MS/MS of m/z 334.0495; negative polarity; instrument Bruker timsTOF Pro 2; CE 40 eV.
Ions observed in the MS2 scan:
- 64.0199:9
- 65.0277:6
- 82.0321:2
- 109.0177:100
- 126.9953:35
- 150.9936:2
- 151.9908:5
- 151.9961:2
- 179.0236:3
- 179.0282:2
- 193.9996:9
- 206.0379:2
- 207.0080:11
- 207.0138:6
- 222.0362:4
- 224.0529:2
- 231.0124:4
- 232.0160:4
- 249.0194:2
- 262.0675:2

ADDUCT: [M-H]-
FORMULA: C16H14ClNO5
NAME: 5-[(8-chloro-2,3,4,5-tetrahydro-1-benzoxepin-5-yl)carbamoyl]furan-2-carboxylic acid
SMILES: C(=O)(O)c1ccc(C(=O)NC2CCCOc3cc(Cl)ccc32)o1
